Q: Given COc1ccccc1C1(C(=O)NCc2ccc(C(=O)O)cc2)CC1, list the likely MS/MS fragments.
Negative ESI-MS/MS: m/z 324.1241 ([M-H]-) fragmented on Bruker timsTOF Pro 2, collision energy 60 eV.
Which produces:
# dominant (> 30 %)
133.066 158.061 192.081
# intermediate (5–30 %)
115.054 117.071 130.042 130.065 246.092
